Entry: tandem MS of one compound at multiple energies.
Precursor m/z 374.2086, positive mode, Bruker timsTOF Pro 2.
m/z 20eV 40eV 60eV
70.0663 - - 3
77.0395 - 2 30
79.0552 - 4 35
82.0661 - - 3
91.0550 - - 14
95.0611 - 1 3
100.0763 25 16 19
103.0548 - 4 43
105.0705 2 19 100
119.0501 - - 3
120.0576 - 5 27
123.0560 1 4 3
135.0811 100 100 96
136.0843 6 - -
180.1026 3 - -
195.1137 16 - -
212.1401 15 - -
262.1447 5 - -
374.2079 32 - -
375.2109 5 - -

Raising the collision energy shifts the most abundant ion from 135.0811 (C9H11O+) to 105.0705 (C8H9+).
State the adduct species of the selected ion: [M+H]+. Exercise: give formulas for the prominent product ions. 212.1401 C10H18N3O2+; 195.1137 C10H15N2O2+; 135.0811 C9H11O+; 120.0576 C6H6N3+; 105.0705 C8H9+; 103.0548 C8H7+; 100.0763 C5H10NO+; 91.0550 C7H7+. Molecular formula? C20H27N3O4. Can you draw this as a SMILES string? COc1cccc(C(C)C(=O)NC2(c3nc(C(C)C)no3)CCOCC2)c1.
